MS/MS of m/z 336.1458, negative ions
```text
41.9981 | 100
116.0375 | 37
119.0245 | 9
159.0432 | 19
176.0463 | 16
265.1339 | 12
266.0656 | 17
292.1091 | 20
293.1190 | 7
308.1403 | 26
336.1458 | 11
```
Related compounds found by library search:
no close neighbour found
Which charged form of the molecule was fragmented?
[M-H]-
Which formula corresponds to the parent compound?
C18H19N5O2
Functional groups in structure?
amide; benzene ring
What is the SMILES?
CC(C)(C)c1ccc(Oc2nnnn2-c2ccc(C(N)=O)cc2)cc1
MS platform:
Orbitrap ID-X
CE:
NCE 30%
